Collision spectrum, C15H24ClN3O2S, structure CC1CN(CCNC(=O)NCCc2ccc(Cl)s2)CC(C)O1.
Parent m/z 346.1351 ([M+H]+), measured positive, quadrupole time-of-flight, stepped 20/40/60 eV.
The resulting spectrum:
mz 144.988 intens 999 C6H6ClS+ | mz 346.135 intens 856 C15H25ClN3O2S+ | mz 231.036 intens 647 C9H12ClN2OS+ | mz 159.150 intens 508 C8H19N2O+ | mz 185.129 intens 453 C9H17N2O2+ | mz 142.123 intens 422 C8H16NO+ | mz 110.019 intens 350 C6H6S+
CCS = 175.1
